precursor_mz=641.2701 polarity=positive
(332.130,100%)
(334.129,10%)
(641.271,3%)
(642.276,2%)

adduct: [2M+Na]+
neutral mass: 309.1399
formula: C16H23NO3S
instrument: Bruker timsTOF Pro 2
collision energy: 20/40/60 eV combined
ccs: 230.2
